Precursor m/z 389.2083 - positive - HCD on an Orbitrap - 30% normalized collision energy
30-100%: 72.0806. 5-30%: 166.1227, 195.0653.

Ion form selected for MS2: [M+H]+. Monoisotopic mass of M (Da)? 388.1998. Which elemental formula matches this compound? C21H28N2O5. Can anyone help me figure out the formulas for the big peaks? 195.0653 C10H11O4+, 166.1227 C10H16NO+, 72.0806 C4H10N+. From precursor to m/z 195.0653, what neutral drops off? C11H18N2O. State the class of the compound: Benzene and substituted derivatives / Benzoic acids and derivatives. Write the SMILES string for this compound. COc1cc(C(=O)NCc2ccc(OCCN(C)C)cc2)cc(OC)c1OC. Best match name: trimethobenzamide.
